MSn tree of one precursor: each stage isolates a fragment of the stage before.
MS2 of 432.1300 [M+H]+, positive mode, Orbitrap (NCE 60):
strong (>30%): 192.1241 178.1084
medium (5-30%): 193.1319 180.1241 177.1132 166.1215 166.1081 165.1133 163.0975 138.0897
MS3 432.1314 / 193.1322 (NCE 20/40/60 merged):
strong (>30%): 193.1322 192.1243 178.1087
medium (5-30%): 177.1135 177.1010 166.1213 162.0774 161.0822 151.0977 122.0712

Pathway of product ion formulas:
C17H21F3N5O3S+, minus C8H6F3O3S gives C9H15N5+
Formula	C17H20F3N5O3S
Smiles	c1nc(N2CCOCC2)nc(N(C)C)c1NS(=O)(=O)c1cccc(C(F)(F)F)c1
